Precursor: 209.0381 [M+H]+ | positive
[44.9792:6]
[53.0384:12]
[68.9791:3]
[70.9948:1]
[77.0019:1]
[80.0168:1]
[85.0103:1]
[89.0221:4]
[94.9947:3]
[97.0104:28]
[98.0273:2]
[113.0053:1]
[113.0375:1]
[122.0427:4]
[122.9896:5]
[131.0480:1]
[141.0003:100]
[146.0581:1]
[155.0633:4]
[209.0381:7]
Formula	C9H8N2O2S
Smiles	O=C(O)c1cc(Cn2cccn2)cs1
Instrument	Orbitrap ID-X
Collision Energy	merged NCE 15/20/60
